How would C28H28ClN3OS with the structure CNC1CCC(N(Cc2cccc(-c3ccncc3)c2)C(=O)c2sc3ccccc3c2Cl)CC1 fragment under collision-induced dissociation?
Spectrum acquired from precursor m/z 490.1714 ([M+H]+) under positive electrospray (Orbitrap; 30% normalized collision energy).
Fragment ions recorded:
459.1291[30%] 379.0670[29%] 336.0590[3%] 194.9667[100%] 168.0808[77%] 156.0807[5%] 112.1119[25%] 81.0698[19%]
